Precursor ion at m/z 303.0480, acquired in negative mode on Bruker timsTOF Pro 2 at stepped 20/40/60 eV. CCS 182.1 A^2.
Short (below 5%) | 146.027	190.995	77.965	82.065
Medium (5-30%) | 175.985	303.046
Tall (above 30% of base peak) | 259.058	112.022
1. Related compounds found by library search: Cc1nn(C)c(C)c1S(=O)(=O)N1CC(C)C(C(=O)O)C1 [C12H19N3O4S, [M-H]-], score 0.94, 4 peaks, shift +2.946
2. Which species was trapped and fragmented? [M-H]-
3. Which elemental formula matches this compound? C11H16N2O4S2
4. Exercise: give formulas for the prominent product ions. 259.058 C10H15N2O2S2-; 175.985 C5H6NO2S2-; 112.022 C5H6NS-
5. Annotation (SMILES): CCc1ncc(S(=O)(=O)N2CC(C)C(C(=O)O)C2)s1
6. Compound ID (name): rac-(3R,4R)-1-[(2-ethyl-1,3-thiazol-5-yl)sulfonyl]-4-methylpyrrolidine-3-carboxylic acid
